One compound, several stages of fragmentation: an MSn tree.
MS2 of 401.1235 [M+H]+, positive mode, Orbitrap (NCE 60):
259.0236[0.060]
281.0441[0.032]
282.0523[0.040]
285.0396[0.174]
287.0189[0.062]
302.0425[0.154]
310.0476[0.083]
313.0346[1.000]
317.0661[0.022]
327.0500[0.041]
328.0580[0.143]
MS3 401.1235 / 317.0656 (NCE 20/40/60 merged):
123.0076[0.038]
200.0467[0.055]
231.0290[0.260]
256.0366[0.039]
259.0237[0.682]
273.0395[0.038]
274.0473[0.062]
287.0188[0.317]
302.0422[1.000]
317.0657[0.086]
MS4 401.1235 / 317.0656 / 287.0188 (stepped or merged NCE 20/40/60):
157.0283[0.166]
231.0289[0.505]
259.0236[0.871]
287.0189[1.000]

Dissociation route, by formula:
C21H21O8+, minus C5H8O gives C16H13O7+, minus C2H6 gives C14H7O7+
1. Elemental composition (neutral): C21H20O8
2. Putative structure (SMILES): COc1c2c(c(O)c3c(=O)c4c(OC)c(O)ccc4oc13)C1CCCC(C)(O2)O1
